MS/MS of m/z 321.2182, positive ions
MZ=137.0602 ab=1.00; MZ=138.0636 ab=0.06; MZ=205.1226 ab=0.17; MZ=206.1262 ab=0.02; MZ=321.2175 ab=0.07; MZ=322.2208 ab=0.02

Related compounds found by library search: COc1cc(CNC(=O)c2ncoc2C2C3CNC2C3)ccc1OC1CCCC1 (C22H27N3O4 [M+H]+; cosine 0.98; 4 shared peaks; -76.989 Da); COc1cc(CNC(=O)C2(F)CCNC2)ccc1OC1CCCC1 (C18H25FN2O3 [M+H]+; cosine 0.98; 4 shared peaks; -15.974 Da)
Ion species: [M+H]+
neutral_monoisotopic_mass: 320.2100
Assigned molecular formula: C18H28N2O3
Main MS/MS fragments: 205.1226 C13H17O2+; 137.0602 C8H9O2+
The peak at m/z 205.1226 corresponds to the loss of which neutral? C5H12N2O
Groups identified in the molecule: amide, methoxy, primary amine, benzene ring
Annotated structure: O=C(CC(C)(C)N)NCc1ccc(OC2CCCC2)c(OC)c1
MS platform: Bruker timsTOF Pro 2
CE: 20 eV
CCS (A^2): 194.6
